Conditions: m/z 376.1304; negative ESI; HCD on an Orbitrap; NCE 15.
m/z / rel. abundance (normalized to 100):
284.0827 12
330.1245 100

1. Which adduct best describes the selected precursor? [M+HCOO]-
2. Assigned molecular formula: C20H17N3O2
3. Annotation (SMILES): CCOC(=O)Nc1cccc(-c2nccc3c2[nH]c2ccccc23)c1
